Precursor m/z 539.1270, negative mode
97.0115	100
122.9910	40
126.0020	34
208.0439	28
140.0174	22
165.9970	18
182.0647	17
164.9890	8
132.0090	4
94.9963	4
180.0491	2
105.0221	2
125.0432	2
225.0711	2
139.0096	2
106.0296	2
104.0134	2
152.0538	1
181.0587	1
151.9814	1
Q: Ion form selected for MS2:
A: [2M-H]-
Q: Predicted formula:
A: C11H14N2O4S
Q: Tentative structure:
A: CCCN(CC(=O)O)C(=O)c1ccc(C(N)=O)s1
Q: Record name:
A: 2-[1-(5-carbamoylthiophen-2-yl)-N-propylformamido]acetic acid
Q: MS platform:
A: Bruker timsTOF Pro 2
Q: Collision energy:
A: 60 eV
Q: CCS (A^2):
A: 216.7
